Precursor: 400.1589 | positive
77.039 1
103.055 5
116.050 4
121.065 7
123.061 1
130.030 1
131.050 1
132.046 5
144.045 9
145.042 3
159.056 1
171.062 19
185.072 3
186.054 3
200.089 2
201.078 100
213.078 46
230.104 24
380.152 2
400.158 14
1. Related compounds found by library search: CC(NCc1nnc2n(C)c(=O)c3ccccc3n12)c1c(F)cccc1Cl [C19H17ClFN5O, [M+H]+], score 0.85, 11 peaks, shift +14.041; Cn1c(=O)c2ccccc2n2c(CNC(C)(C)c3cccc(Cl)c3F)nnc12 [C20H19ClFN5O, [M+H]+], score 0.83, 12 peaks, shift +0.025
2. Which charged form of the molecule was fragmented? [M+H]+
3. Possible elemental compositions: C24H27Cl2N (-1.1 ppm), C20H19F2N5O2 (+2.4 ppm), C10H26ClF3N7O2P (-2.5 ppm), C13H25N3O11 (+6.8 ppm); 116 CHNOPSFCl formulas within 10 ppm
4. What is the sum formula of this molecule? C20H19F2N5O2
5. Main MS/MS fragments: 230.104 C11H12N5O+; 171.062 C9H9F2O+; 144.045 C9H6NO+
6. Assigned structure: CC(NCc1nnc2n(C)c(=O)c3ccccc3n12)c1cccc(OC(F)F)c1
7. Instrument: Bruker timsTOF Pro 2
8. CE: 20/40/60 eV combined
9. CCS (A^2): 180.1
